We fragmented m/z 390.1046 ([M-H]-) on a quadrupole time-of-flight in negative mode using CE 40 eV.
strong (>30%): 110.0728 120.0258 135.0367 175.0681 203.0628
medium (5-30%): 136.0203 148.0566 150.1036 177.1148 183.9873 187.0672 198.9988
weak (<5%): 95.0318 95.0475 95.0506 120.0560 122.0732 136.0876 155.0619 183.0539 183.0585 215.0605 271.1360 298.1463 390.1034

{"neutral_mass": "391.1114", "formula": "C17H18FN5O3S", "groups": "lactam; nitrile; sulfonamide; benzene ring; pyrazole; aryl fluoride", "smiles": "Cc1cc(N2CCCC(NS(=O)(=O)c3cccc(F)c3C#N)C2=O)n(C)n1", "name": "2-cyano-N-[1-(1,3-dimethyl-1H-pyrazol-5-yl)-2-oxopiperidin-3-yl]-3-fluorobenzene-1-sulfonamide"}
